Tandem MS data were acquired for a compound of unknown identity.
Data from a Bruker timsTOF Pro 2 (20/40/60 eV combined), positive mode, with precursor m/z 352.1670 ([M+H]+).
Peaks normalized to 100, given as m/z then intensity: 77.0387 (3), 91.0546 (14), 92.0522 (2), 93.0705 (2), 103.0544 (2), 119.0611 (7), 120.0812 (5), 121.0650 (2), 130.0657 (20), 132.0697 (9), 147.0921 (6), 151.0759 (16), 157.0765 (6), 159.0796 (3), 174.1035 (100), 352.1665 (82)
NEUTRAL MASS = 351.1583
PRECURSOR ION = C20H22N3O3+
FRAGMENTS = 174.1035 C10H12N3+, 151.0759 C9H11O2+, 130.0657 C9H8N+
DIAGNOSTIC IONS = 91.0546 = benzyl/tropylium, 77.0387 = phenyl
FORMULA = C20H21N3O3
RDBE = 12
GROUPS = amide; methoxy; benzene ring; pyrazole
SMILES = COc1cccc(OC)c1CC(=O)Nc1c(C)cnn1-c1ccccc1
